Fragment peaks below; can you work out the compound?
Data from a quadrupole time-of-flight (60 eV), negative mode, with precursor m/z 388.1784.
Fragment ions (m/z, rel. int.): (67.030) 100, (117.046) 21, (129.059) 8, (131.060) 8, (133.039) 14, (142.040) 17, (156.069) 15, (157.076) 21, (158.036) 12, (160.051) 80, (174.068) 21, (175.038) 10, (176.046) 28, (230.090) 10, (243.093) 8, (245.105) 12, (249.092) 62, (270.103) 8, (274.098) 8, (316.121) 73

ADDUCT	[M-H]-
FORMULA	C22H23N5O2
SMILES	NC(=O)c1ccc(N2CCCC2)c(NC(=O)c2ccc(Cn3cccn3)cc2)c1
